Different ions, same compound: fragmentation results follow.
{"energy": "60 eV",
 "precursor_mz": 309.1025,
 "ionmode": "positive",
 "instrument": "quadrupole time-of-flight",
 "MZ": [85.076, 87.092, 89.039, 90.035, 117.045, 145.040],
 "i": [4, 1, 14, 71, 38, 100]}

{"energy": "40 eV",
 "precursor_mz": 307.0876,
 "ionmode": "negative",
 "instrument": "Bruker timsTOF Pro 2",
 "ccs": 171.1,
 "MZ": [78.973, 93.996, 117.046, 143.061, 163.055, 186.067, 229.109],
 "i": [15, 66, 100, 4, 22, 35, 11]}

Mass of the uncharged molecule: 308.0952 from 309.1025 as [M+H]+, 308.0949 from 307.0876 as [M-H]-.
Formula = C13H16N4O3S
Fragments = from the [M-H]- precursor, 186.067 C10H8N3O-, 163.055 C5H11N2O2S-, 117.046 C7H5N2-, 93.996 CH4NO2S-, 78.973 HNO2S-
Smiles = CS(=O)(=O)N1CCN(C(=O)c2n[nH]c3ccccc23)CC1
Name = 3-(4-methanesulfonylpiperazine-1-carbonyl)-1H-indazole
